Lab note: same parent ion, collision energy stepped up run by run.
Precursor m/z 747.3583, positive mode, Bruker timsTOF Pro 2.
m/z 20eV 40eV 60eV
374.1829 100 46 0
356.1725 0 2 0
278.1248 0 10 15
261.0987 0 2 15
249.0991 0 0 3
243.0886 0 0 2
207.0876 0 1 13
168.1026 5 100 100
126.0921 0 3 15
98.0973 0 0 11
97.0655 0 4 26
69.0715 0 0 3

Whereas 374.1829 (C18H24N5O4+) is the most intense fragment under gentle conditions, 168.1026 (C9H14NO2+) prevails under harsh ones.
Adduct	[2M+H]+
Formula	C18H23N5O4
Smiles	Cn1c(=O)c2cc(NC(=O)CCNC(=O)C3CCCC3)cnc2n(C)c1=O
Name	3-(cyclopentylformamido)-N-{1,3-dimethyl-2,4-dioxo-1H,2H,3H,4H-pyrido[2,3-d]pyrimidin-6-yl}propanamide
